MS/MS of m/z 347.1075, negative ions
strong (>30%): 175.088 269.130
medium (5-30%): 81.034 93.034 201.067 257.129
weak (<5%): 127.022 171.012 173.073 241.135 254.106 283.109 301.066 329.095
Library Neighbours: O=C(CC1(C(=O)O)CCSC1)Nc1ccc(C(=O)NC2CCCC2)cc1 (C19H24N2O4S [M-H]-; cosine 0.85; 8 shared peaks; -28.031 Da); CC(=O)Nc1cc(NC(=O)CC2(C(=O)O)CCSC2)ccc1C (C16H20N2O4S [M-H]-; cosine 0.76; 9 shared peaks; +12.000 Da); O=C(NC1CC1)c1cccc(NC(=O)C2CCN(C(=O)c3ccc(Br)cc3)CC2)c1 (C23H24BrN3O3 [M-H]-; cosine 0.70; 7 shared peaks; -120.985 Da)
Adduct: [M-H]-
Candidate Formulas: C17H20N2O4S (+1.1 ppm), C9H20Cl2F2N8 (-2.4 ppm), C10H17FN8O3S (+5.6 ppm), C10H12F4N10 (-10.0 ppm); 92 CHNOPSFCl formulas within 10 ppm
Formula: C17H20N2O4S
Smiles: O=C(CC1(C(=O)O)CCSC1)Nc1cccc(N2CCCC2=O)c1
Instrument: Bruker timsTOF Pro 2
Collision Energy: 40 eV
Ccs: 188.6
